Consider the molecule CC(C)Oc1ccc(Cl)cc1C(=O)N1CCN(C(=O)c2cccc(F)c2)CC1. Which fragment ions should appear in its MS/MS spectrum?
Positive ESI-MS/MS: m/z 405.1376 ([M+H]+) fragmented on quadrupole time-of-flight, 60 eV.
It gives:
72.984	3
74.015	2	C6H2+
75.023	4	C6H3+
95.029	44	C6H4F+
99.000	21	C5H4Cl+
123.025	100	C7H4FO+
126.995	25	C6H4ClO+
154.990	71
166.067	4	C9H9FNO+
179.026	3	C10H8ClO+
